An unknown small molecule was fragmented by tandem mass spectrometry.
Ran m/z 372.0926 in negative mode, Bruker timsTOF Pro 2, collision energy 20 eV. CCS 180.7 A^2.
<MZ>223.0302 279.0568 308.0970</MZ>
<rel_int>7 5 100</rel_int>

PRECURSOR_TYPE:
[M-H]-
What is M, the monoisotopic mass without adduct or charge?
373.0995
Looking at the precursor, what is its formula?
C16H19FNO6S-
Major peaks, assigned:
279.0568 C13H13NO4S-
Annotation, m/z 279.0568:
C13H13NO4S-
The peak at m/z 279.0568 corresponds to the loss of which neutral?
C3H6FO2
What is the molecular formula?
C16H20FNO6S
Sum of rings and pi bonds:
7
Substructures:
carboxylic acid; amide; sulfone; benzene ring; aryl fluoride
What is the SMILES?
S(=O)(=O)(CC)c1ccc(F)c(C(=O)N(CC(=O)O)C2CCOCC2)c1
What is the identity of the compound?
2-{1-[5-(ethanesulfonyl)-2-fluorophenyl]-N-(oxan-4-yl)formamido}acetic acid
